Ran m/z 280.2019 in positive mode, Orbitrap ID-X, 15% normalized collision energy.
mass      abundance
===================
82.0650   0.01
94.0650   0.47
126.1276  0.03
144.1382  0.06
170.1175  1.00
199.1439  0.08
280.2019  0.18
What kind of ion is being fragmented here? [M+H]+
Based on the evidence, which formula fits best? C15H25N3O2
Structure, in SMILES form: CCC1(CO)CCN(C(=O)NCc2cccn2C)CC1
